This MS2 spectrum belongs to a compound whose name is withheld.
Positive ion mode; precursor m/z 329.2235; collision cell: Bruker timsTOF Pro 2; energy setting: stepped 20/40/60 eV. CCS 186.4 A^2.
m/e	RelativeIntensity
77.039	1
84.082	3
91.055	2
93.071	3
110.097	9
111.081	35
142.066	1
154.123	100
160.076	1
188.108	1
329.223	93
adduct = [M+H]+
formula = C20H28N2O2
smiles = O=C(CCN1CCC2OCCCC2C1)N1CCc2ccccc2C1
